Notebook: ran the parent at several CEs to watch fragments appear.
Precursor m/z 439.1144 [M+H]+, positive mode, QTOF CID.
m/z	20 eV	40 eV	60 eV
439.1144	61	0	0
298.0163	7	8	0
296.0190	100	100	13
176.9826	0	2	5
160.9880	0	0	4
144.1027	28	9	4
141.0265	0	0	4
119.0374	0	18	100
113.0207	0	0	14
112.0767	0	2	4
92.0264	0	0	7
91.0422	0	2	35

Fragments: 296.0190 C13H8F2NO3S+, 144.1027 C7H14NO2+, 113.0207 C6H3F2+, 91.0422 C6H5N+
Formula: C20H20F2N2O5S
Smiles: COC(=O)C1CCN(C(=O)c2ccc(NS(=O)(=O)c3ccc(F)c(F)c3)cc2)CC1
